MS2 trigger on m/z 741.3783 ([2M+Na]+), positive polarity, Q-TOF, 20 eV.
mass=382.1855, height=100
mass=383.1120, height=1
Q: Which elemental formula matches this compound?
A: C18H25N5O3
